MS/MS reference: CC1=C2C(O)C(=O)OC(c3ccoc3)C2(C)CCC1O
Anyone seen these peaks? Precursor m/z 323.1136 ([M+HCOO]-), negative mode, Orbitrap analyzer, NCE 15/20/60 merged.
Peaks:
Moderate, 5 to 30%: m/z 259.096 [C15H15O4-] / 277.107 [C15H17O5-] / 323.111
Intense, over 30%: m/z 44.998 [CHO2-]
